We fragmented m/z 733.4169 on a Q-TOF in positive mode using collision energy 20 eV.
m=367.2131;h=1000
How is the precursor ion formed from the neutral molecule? [2M+H]+. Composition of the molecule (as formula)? C21H26N4O2. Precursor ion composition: C42H53N8O4+. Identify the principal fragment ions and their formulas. 367.2131 C21H27N4O2+.
